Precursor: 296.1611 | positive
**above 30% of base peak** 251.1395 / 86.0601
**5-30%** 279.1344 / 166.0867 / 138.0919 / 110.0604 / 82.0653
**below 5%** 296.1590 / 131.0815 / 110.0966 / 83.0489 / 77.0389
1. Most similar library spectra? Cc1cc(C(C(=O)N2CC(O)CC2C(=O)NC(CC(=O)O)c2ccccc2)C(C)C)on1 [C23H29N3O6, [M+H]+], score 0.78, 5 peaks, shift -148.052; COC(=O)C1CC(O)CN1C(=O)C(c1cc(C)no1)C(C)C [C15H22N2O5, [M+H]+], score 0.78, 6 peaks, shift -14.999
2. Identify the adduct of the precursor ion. [M+H]+
3. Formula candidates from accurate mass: C14H27ClFNS (+0.5 ppm), C14H21N3O4 (+2.1 ppm), C12H23F2N3OS (+2.8 ppm), C15H22FN3S (+6.7 ppm), C11H25N3O4S (-9.3 ppm); 19 CHNOPSFCl formulas within 10 ppm
4. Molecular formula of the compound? C14H21N3O4
5. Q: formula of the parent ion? C14H22N3O4+
6. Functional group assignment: amide, morpholine
7. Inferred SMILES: CCc1noc(CC)c1CC(=O)N1CCOCC1C(N)=O
8. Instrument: Bruker timsTOF Pro 2
9. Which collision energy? 20/40/60 eV combined
10. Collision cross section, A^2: 167.7
